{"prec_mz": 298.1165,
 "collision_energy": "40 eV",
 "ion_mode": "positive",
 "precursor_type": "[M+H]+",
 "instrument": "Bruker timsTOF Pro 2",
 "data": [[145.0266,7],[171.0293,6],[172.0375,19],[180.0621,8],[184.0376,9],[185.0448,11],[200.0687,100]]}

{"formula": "C14H14F3N3O", "smiles": "c12c(F)cc(F)c(F)c1CCCN2Cc1nnc(CC)o1"}
